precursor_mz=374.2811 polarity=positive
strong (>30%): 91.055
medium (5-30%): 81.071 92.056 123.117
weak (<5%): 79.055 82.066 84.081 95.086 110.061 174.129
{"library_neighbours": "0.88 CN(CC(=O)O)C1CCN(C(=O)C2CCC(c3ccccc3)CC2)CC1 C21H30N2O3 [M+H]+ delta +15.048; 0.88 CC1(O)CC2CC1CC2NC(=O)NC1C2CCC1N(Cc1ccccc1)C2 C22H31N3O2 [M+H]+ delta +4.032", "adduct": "[M+H]+", "candidate_formulas": "C15H35N9S (+0.6 ppm), C22H35N3O2 (+2.4 ppm), C19H39N3O2S (-6.6 ppm), C17H33F2N7 (-7.3 ppm); 15 CHNOPSFCl formulas within 10 ppm", "formula": "C22H35N3O2", "fragments": "123.117 C9H15+, 91.055 C7H7+, 81.071 C6H9+", "diagnostic_ions": "91.055 = benzyl/tropylium; 84.081 = tetrahydropyridinium (piperidine type)", "rdbe": "7", "smiles": "CC1(C)CC(NC(=O)N2CCC(OCc3ccccc3)CC2)CC(C)(C)N1", "name": "4-(benzyloxy)-N-(2,2,6,6-tetramethylpiperidin-4-yl)piperidine-1-carboxamide", "instrument": "Bruker timsTOF Pro 2", "collision_energy": "60 eV", "ccs": "199.7"}
